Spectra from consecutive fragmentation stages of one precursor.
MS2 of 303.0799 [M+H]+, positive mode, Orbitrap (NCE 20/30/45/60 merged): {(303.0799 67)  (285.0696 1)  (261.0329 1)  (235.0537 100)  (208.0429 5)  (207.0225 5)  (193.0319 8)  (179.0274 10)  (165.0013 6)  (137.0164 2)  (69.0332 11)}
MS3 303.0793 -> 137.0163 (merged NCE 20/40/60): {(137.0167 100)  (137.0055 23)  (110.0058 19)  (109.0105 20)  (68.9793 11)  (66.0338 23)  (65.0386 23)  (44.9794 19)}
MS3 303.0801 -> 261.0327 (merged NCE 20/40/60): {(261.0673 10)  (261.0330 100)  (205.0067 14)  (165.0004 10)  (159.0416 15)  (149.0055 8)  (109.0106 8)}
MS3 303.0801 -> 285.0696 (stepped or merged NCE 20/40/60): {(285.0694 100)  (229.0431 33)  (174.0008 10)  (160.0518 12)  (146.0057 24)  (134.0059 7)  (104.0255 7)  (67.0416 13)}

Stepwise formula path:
C15H15N2O3S+ -(C9H10O3)-> C6H5N2S+
C15H15N2O3S+ -(C3H6)-> C12H9N2O3S+
C15H15N2O3S+ -(H2O)-> C15H13N2O2S+
What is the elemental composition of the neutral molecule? C15H14N2O3S
SMILES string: O=C(Nc1nc(-c2ccc3c(c2)OCCO3)cs1)C1CC1
